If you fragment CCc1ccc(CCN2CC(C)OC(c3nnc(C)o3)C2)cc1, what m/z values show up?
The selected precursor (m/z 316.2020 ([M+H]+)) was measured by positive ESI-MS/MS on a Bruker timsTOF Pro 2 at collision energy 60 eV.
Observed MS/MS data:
77.0388(20.7) [C6H5+] 79.0544(22.9) [C6H7+] 91.0545(23.1) [C7H7+] 103.0546(20.0) [C8H7+] 105.0703(100.0) [C8H9+]
117.0704(5.7) [C9H9+] 131.0861(3.2) [C10H11+] 133.1017(8.7) [C10H13+]
Ion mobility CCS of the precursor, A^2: 181.1
